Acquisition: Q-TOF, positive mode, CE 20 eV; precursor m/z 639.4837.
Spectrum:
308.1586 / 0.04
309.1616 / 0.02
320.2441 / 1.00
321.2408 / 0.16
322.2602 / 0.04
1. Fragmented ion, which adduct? [2M+H]+
2. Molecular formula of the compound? C17H29N5O
3. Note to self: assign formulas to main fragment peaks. 320.2441 C17H30N5O+
4. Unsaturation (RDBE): 6
